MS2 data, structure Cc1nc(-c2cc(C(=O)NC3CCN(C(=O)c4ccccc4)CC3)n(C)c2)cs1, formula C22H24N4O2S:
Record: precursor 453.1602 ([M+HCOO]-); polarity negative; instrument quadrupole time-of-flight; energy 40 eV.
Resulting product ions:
strong (>30%): 177.0488 407.1540
medium (5-30%): 173.0722 173.0697
CCS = 221.2
